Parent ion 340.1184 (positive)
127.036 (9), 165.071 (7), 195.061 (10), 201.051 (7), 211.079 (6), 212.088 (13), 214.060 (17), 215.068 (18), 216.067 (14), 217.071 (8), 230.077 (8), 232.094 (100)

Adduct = [M+H]+
Formula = C17H19F2NO2S
Precursor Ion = C17H20F2NO2S+
Fragments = 232.094 C14H12F2N+, 215.068 C14H9F2+, 214.060 C14H8F2+, 195.061 C14H8F+, 127.036 C7H5F2+
Rdbe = 8
Smiles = CC(C)S(=O)(=O)Cc1cccc(NCc2ccc(F)c(F)c2)c1
Instrument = Bruker timsTOF Pro 2
Collision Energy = stepped 20/40/60 eV
Ccs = 182.2
